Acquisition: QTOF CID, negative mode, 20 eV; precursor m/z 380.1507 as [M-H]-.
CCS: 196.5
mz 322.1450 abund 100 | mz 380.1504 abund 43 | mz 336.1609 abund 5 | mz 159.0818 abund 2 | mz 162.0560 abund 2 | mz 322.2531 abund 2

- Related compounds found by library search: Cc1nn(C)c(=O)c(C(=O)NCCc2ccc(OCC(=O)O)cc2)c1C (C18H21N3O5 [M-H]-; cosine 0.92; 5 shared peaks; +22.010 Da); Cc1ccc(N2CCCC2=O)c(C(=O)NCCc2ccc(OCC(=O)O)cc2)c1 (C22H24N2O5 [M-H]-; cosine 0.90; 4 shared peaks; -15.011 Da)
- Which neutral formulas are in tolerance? C22H23NO5 (+0.9 ppm), C19H24FNO6 (-2.1 ppm), C22H24ClN3O (-7.4 ppm); 83 CHNOPSFCl formulas within 10 ppm
- What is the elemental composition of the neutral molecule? C22H23NO5
- Which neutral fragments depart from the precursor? CO2 (carbon dioxide) to 336.1609
- Give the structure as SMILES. Cc1ccc(C)c2c(C)c(C(=O)NCCc3ccc(OCC(=O)O)cc3)oc12
